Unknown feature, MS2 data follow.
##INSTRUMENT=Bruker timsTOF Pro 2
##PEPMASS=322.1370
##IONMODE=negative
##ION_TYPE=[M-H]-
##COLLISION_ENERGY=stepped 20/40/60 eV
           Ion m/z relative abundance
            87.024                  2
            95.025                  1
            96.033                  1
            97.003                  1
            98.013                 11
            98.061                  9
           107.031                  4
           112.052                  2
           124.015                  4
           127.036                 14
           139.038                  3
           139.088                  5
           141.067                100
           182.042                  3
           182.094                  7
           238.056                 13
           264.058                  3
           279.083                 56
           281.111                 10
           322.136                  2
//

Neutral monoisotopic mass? 323.1445. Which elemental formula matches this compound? C16H19F2N3O2. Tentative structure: Cc1noc(C(C)C)c1NC(=O)NCCc1cc(F)cc(F)c1.
